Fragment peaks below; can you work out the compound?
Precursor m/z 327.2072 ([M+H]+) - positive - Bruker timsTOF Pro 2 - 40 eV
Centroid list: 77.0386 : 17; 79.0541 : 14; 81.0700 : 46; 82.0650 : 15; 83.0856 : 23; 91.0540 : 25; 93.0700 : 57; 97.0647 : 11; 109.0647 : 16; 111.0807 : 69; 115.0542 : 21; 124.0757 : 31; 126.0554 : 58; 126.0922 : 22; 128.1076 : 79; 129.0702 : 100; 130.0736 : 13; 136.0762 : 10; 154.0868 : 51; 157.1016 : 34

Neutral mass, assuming [M+H]+: 327.2072 - 1.0073 = 326.1999 Da.
The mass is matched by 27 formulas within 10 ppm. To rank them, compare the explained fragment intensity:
C20H26N2O2 +1.5 ppm, 100%
C13H23FN8O +6.2 ppm, 83%
C17H27FN2O3 -2.0 ppm, 78%
C17H30N2O2S -8.8 ppm, 78%
C13H26N8S -0.6 ppm, 57%
The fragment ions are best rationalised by C20H26N2O2 (delta +1.5 ppm, RDBE 9).
Fragments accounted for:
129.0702 C10H9+, loss of C10H18N2O2
128.1076 C7H14NO+, loss of C13H13NO
126.0554 C6H8NO2+, loss of C14H19N
111.0807 C7H11O+, loss of C13H16N2O
93.0700 C7H9+, loss of C13H18N2O2
Cleaved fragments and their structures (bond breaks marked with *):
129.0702 *CC1(*)CCc2ccccc21
128.1076 *N1CCC2(CCOC2)C1
111.0807 *CCC1(C*)CCOC1
93.0700 *Cc1ccccc1*
The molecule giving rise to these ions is C1CC2(CCN(C(=O)NCC3CC34CCc3ccccc34)C2)CO1 (C20H26N2O2).
